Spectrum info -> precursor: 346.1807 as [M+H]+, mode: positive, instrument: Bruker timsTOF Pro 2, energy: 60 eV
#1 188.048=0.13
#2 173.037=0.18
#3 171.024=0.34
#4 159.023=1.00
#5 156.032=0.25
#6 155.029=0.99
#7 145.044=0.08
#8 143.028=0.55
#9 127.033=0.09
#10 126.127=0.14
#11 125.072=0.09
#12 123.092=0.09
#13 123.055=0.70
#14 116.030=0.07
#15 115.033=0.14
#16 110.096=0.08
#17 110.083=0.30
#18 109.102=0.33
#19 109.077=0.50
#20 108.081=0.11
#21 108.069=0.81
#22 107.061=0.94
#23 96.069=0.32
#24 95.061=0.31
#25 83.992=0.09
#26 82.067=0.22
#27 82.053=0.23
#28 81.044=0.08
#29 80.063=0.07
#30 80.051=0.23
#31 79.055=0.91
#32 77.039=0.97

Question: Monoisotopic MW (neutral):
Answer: 345.1722
Question: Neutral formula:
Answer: C15H27N3O4S
Question: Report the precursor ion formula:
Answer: C15H28N3O4S+
Question: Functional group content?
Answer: methoxy, sulfonamide, pyrazole
Question: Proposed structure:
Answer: COCn1nc(C)c(S(=O)(=O)NC2CC(C)(C)OC2(C)C)c1C
